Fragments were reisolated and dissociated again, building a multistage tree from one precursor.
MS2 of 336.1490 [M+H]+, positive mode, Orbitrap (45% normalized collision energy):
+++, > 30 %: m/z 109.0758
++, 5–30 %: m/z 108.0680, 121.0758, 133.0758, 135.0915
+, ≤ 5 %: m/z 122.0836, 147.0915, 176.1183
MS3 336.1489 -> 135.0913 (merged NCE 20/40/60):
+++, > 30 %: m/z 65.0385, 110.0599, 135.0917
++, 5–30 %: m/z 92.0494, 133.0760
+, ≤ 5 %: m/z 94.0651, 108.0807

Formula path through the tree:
C15H22N5O2S+ -(C7H11N3O2S)-> C8H11N2+
{"formula": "C15H21N5O2S", "smiles": "Cc1ccnc(N2CCN(S(=O)(=O)c3c(C)cnn3C)CC2)c1"}
